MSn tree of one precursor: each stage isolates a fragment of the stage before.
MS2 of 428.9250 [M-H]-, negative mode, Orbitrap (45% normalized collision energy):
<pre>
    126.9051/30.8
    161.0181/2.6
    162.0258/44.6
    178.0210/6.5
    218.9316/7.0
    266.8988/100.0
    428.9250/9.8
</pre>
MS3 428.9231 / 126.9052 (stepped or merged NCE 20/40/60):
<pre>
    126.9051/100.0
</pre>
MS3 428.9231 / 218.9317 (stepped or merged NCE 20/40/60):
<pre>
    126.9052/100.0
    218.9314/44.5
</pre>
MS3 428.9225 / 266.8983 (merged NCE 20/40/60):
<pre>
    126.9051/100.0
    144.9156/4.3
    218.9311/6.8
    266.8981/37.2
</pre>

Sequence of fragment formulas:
C14H10IN2O2S2-, minus C14H10N2O2S2 gives I-
C14H10IN2O2S2-, minus C8H6N2S gives C6H4IO2S-
State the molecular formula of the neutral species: C14H11IN2O2S2
Translate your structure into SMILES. O=S(=O)(Nc1nc2c(C)cccc2s1)c1ccc(I)cc1
